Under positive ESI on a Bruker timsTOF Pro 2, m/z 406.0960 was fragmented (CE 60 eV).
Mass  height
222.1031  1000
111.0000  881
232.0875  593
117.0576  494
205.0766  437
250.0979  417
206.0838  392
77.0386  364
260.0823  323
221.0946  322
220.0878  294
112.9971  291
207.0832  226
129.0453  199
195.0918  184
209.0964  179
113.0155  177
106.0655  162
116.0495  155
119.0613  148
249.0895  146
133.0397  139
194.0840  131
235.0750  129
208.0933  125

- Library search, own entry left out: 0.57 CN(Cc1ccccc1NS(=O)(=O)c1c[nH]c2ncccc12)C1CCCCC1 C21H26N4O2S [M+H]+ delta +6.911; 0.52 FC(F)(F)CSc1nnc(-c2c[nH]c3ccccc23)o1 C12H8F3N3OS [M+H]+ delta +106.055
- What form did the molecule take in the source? [M+H]+
- Which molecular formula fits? C22H16ClN3O3
- For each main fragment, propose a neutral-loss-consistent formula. 260.0823 C16H10N3O+; 250.0979 C15H12N3O+; 232.0875 C15H10N3+; 222.1031 C14H12N3+; 205.0766 C14H9N2+; 117.0576 C8H7N+; 111.0000 C6H4Cl+; 77.0386 C6H5+
- Loss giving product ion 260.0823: C6H7ClO2
- Structure, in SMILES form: O=C(COc1ccccc1Cl)Nc1ccccc1-c1nc2ccccc2[nH]c1=O
